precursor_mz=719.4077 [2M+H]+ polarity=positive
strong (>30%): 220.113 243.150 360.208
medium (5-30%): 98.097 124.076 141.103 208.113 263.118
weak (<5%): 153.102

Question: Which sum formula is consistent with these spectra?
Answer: C23H25N3O
Question: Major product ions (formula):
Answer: 360.208 C23H26N3O+, 243.150 C15H19N2O+, 220.113 C16H14N+
Question: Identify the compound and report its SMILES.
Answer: O=C(NCC(c1ccccc1)c1c[nH]c2ccccc12)N1CCC2(CC2)C1
Question: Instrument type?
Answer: Bruker timsTOF Pro 2
Question: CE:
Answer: 40 eV
Question: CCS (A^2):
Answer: 272.1
